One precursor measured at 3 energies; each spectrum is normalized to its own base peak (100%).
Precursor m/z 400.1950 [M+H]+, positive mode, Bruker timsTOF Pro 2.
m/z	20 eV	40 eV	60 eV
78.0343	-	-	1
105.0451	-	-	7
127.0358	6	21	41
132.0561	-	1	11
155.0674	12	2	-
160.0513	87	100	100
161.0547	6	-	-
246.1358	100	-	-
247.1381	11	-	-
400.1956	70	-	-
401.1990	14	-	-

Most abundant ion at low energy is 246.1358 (C12H16N5O+); at high energy it is 160.0513 (C8H6N3O+).
Main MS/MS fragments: 246.1358 C12H16N5O+; 160.0513 C8H6N3O+; 155.0674 C9H9F2+; 132.0561 C7H6N3+; 127.0358 C7H5F2+
Chemical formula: C21H23F2N5O
What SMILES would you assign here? CCC(c1ccc(F)cc1F)N1CCN(C(=O)c2cnn3ccc(C)nc23)CC1
